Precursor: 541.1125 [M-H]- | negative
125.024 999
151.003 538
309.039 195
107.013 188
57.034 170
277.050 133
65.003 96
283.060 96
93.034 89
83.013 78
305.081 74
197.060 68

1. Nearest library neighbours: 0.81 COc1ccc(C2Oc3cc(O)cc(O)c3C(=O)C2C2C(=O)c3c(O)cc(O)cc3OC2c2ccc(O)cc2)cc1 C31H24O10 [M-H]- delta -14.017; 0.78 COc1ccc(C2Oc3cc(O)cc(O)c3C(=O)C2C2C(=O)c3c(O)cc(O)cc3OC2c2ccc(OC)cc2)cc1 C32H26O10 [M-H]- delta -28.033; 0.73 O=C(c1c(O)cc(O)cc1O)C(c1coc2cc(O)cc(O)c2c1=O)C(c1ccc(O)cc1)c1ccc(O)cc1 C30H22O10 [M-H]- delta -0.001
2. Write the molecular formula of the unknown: C30H22O10
3. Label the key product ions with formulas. 309.039 C17H9O6-, 151.003 C7H3O4-, 125.024 C6H5O3-
4. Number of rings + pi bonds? 20
5. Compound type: Phenylpropanoids and polyketides > Flavonoids > Biflavonoids and polyflavonoids
6. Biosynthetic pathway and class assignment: Shikimates and Phenylpropanoids; Flavonoids
7. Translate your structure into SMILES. C1(C2C(=O)c3c(O)cc(O)cc3OC2c2ccc(O)cc2)C(=O)c2c(O)cc(O)cc2OC1c1ccc(O)cc1
8. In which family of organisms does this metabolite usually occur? Thymelaeaceae
9. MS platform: Orbitrap ID-X
10. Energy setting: NCE 60%
